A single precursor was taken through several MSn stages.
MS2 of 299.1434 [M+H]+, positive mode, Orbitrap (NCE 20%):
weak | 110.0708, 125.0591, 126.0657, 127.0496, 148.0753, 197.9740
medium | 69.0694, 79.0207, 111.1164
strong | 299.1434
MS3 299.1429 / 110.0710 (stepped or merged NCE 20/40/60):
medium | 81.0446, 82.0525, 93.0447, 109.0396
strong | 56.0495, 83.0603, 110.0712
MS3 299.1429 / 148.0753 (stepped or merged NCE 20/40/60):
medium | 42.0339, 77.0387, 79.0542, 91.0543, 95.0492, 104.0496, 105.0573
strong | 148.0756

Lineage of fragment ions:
C14H23N2O3S+, minus C5H13NO2S gives C9H10NO+
{"formula": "C14H22N2O3S", "smiles": "CC1CC(C)CC(c2nc(C3(S(C)(=O)=O)CC3)no2)C1"}
